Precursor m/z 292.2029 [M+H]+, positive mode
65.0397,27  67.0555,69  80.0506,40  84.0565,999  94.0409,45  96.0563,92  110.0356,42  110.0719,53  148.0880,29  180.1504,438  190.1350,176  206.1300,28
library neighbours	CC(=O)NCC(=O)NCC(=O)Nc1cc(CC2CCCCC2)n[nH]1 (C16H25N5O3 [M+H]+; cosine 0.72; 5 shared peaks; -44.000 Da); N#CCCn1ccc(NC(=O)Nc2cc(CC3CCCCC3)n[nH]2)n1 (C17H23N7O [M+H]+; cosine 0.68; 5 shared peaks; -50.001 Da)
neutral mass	291.1947
formula	C16H25N3O2
rdbe	6
smiles	O=C(Nc1cc(C2CCCCCC2)[nH]n1)C1CCOCC1
instrument	Bruker timsTOF Pro 2
collision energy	60 eV
ccs	180.4
